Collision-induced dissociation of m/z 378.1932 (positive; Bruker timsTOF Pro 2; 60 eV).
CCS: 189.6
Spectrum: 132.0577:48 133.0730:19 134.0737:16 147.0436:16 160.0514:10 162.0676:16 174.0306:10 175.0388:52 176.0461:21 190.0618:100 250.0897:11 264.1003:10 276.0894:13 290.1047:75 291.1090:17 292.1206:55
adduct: [M+H]+
formula: C21H23N5O2
smiles: COc1c(C(=O)N2CCN(CC3CC3)c3ccccc32)cnc2c1cnn2C
